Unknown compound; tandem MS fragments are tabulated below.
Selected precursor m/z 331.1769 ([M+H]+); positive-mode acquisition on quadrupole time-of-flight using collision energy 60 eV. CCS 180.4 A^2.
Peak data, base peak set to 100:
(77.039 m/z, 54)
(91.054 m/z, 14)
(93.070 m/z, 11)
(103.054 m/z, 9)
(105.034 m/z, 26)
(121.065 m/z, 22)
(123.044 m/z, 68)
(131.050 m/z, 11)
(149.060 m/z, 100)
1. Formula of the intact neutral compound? C17H22N4O3
2. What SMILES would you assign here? COC1CN(Cc2ccc3c(c2)OCCO3)CC1c1cn(C)nn1
